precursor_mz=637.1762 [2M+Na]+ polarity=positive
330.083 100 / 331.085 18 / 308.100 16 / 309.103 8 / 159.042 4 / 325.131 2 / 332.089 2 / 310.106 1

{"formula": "C15H12F3N3O", "fragments": "330.083 C15H12F3N3NaO+", "instrument": "Bruker timsTOF Pro 2", "collision_energy": "20/40/60 eV combined", "ccs": "222.2"}
